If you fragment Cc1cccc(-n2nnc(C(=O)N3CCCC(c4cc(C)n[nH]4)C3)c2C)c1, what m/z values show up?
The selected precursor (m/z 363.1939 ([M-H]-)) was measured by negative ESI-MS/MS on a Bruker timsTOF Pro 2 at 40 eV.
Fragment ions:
Major (>30%): 162.103; 172.087; 164.119; 106.066
Moderate (5-30%): 107.061; 133.076; 134.071; 95.060; 202.136; 130.067; 228.116; 197.082; 135.091; 363.188; 198.067; 264.141
Ion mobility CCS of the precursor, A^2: 186.8
